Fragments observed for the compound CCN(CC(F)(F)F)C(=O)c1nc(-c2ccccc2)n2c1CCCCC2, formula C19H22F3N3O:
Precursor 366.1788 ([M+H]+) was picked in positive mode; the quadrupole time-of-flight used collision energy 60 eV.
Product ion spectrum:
239.119 = 100
195.093 = 25
104.050 = 23
197.108 = 19
185.072 = 16
211.124 = 14
157.077 = 14
108.082 = 12
209.108 = 11
94.066 = 11
183.093 = 9
93.058 = 8
CCS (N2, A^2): 181.6
